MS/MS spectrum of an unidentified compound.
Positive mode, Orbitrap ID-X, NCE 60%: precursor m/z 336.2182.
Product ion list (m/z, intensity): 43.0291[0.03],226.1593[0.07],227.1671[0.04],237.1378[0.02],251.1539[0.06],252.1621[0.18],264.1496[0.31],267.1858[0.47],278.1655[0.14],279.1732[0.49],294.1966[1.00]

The [M+H]+ assignment implies a neutral mass of 336.2182 - 1.0073 = 335.2109 Da.
Entry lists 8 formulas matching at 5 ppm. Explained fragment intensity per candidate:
C20H25N5 -0.2 ppm, 99%
C12H26F5N5 +0.3 ppm, 16%
C12H29N7O2S +1.7 ppm, 91%
C17H26FN5O -3.6 ppm, 28%
The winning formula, C20H25N5, shows a -0.2 ppm deviation and RDBE 11.
Taking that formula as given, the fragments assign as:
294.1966 C19H24N3+, loss of CH2N2
279.1732 C18H21N3+, loss of C2H5N2
278.1655 C18H20N3+, loss of C2H6N2
267.1858 C18H23N2+, loss of C2H3N3
252.1621 C17H20N2+, loss of C3H6N3
251.1539 C17H19N2+, loss of C3H7N3
43.0291 CH3N2+, loss of C19H23N3
The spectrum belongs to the C20H25N5 compound CC(C)(C)c1ccnc(-c2cc(C(C)(C)C)cc(C(N)=NC#N)n2)c1.
Why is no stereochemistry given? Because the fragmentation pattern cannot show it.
